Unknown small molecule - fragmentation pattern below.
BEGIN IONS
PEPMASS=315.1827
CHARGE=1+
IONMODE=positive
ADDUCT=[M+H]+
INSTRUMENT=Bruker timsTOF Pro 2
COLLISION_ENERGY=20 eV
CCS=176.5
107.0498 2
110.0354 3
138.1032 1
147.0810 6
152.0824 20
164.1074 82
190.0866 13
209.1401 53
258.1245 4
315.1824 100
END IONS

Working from [M+H]+: M = 315.1827 - 1.0073 = 314.1754 Da.
Elemental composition C17H22N4O2 (+3.7 ppm, RDBE 9), picked from 26 formulas within 10 ppm.
Peak-by-peak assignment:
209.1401 C10H17N4O+, loss of C7H6O
190.0866 C11H12NO2+, loss of C6H11N3
164.1074 C10H14NO+, loss of C7H9N3O
152.0824 C7H10N3O+, loss of C10H13NO
147.0810 C10H11O+, loss of C7H12N4O
The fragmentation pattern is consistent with CC1CN(C(=O)Nc2ccn(C(C)C)n2)Cc2ccccc2O1, formula C17H22N4O2.
